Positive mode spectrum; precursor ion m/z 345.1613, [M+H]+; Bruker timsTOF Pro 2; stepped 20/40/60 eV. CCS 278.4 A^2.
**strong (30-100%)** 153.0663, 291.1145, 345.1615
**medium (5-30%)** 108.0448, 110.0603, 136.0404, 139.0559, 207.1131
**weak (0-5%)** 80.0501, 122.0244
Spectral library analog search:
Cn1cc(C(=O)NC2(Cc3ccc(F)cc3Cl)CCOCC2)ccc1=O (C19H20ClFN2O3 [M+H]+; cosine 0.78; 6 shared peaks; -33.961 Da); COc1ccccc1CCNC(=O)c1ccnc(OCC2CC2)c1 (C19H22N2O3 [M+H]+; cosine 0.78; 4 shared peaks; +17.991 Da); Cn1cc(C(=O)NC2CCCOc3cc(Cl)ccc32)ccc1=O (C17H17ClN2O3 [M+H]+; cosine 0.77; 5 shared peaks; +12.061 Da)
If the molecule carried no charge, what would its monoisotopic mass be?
344.1536
Which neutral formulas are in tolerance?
C10H23F2N6O3P (+0.8 ppm), C19H21FN2O3 (+1.2 ppm), C14H30ClO5P (+6.1 ppm), C12H26FN2O6P (+8.1 ppm), C11H22F2N4O6 (+9.5 ppm); 60 CHNOPSFCl formulas within 10 ppm
Molecular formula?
C19H21FN2O3
Which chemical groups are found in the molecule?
amide; benzene ring; pyridine; aryl fluoride
Structure, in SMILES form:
CC(NC(=O)c1ccc(=O)n(C)c1)c1ccc(OCC2CC2)c(F)c1
